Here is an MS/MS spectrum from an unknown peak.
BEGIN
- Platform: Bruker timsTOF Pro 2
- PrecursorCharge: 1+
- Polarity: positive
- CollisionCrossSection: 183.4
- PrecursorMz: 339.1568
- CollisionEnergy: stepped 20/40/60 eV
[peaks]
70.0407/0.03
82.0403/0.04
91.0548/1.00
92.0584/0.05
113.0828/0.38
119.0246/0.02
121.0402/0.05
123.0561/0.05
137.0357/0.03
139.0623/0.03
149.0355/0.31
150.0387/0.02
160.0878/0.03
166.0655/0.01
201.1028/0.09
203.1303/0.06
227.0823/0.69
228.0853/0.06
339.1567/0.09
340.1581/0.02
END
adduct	[M+H]+
formula	C17H18N6O2
groups	urea; benzene ring; pyridine
name	1-[2-(benzyloxy)pyridin-4-yl]-3-methyl-3-[(4H-1,2,4-triazol-3-yl)methyl]urea
smiles	CN(Cc1nnc[nH]1)C(=O)Nc1ccnc(OCc2ccccc2)c1
